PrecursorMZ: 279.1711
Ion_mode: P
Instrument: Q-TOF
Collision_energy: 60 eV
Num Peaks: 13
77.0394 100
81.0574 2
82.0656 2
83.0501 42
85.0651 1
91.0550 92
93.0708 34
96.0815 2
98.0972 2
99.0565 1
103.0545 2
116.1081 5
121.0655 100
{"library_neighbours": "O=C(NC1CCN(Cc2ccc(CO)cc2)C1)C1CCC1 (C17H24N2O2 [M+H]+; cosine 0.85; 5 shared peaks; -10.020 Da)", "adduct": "[M+H]+", "formula": "C15H22N2O3", "rdbe": "6", "smiles": "Cc1ccccc1OCCCN1CCOC(C(N)=O)C1"}
